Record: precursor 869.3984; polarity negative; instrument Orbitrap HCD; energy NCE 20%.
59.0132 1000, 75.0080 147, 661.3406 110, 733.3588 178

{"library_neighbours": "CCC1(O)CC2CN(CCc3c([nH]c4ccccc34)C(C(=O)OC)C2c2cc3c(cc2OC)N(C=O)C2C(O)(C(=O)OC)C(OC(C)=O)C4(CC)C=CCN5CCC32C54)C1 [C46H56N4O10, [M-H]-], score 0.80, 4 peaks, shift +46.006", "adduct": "[M+HCOO]-", "neutral_mass": "824.3996", "formula": "C46H56N4O10", "fragments": "661.3406 C40H45N4O5-, 59.0132 C2H3O2-", "rdbe": "21", "class": "Vinca alkaloids", "groups": "ester, alcohol, methoxy, tertiary amine, benzene ring, indole, piperidine", "name": "vincristine", "smiles": "CCC1(O)CC2CN(CCc3c([nH]c4ccccc34)C(C(=O)OC)(c3cc4c(cc3OC)N(C=O)C3C(O)(C(=O)OC)C(OC(C)=O)C5(CC)C=CCN6CCC43C65)C2)C1", "main_family": "Apocynaceae"}
